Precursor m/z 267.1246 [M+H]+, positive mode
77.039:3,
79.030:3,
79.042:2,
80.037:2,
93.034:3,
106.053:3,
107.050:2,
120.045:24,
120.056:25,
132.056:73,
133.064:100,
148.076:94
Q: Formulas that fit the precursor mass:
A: C15H14N4O (+2.1 ppm), C7H15F5N4O (+2.7 ppm), C9H16F2N4O3 (-6.5 ppm), C8H11FN10 (+7.9 ppm), C10H20FN2O3P (-8.4 ppm); 18 CHNOPSFCl formulas within 10 ppm
Q: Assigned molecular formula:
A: C15H14N4O
Q: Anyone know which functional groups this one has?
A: aniline nitrogen; benzene ring; imidazole
Q: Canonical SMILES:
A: c1ccc2c(c1)OCCN2Cc1cnc2cnccn12
Q: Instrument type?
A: Bruker timsTOF Pro 2
Q: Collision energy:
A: 40 eV
Q: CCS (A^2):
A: 161.5
